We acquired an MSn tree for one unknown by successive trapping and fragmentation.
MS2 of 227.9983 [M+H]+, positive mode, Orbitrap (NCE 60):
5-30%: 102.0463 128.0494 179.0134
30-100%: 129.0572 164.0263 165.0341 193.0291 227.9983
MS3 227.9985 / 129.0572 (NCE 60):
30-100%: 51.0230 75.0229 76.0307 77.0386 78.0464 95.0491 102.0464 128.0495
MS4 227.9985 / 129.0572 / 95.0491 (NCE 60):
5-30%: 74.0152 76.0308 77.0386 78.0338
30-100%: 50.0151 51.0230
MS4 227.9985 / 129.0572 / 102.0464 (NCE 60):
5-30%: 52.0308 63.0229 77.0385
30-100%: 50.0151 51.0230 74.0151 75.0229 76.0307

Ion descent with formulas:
C10H8Cl2NO+, minus CHCl2O gives C9H7N+, minus CHN gives C8H6+
FORMULA	C10H7Cl2NO
NAME	Chlorquinaldol
SMILES	Cc1ccc2c(Cl)cc(Cl)c(O)c2n1
